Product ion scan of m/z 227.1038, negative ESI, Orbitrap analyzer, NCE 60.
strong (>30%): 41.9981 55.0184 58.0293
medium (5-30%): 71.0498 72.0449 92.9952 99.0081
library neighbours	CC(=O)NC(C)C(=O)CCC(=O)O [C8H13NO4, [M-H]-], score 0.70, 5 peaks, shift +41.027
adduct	[M-H]-
formula	C10H16N2O4
precursor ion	C10H15N2O4-
fragments	99.0081 C4H3O3-; 72.0449 C3H6NO-; 58.0293 C2H4NO-; 55.0184 C3H3O-; 41.9981 CNO-
smiles	CC(=O)N1CCN(C(=O)CCC(=O)O)CC1
